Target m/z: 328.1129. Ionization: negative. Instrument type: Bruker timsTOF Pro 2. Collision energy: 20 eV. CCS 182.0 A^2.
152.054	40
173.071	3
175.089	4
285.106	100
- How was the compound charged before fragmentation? [M-H]-
- Molecular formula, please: C17H19N3O2S
- Which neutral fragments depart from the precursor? CHNO (isocyanic acid) to 285.106
- Functional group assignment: amide, tertiary amine, benzene ring, thiophene
- Which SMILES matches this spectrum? NC(=O)C(NC(=O)CN1CCc2sccc2C1)c1ccccc1
